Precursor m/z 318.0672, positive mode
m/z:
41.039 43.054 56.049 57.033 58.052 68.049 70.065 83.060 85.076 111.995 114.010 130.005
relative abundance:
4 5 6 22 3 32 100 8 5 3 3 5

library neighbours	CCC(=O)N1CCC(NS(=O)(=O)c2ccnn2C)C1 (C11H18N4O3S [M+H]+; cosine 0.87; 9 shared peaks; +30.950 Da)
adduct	[M+H]+
neutral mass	317.0601
candidate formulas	C11H16N3O4PS (0.0 ppm), C10H9F6N3O2 (+0.1 ppm), C12H16ClN3O3S (-0.5 ppm); 34 CHNOPSFCl formulas within 5 ppm
formula	C12H16ClN3O3S
fragments	85.076 C4H9N2+; 83.060 C4H7N2+; 70.065 C4H8N+; 68.049 C4H6N+; 57.033 C3H5O+; 56.049 C3H6N+; 43.054 C3H7+; 41.039 C3H5+
smiles	CCC(=O)N1CCC(NS(=O)(=O)c2cncc(Cl)c2)C1
instrument	Orbitrap ID-X
collision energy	60% (normalized)
